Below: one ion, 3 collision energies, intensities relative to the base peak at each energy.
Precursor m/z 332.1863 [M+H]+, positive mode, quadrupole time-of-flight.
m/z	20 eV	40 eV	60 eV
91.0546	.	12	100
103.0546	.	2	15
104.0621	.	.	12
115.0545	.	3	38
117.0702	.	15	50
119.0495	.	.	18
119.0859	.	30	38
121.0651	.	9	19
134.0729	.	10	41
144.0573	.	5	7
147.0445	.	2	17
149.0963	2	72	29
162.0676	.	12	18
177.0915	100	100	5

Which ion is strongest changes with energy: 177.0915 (C11H13O2+) at the low end, 91.0546 (C7H7+) at the high end.
- Identify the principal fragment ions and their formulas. 177.0915 C11H13O2+, 162.0676 C10H10O2+, 149.0963 C10H13O+, 147.0445 C9H7O2+, 134.0729 C9H10O+, 121.0651 C8H9O+, 119.0859 C9H11+, 119.0495 C8H7O+
- Assigned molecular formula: C19H25NO4
- Identify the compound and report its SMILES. COCCN(Cc1ccco1)Cc1cc(OC)cc2c1OC(C)C2
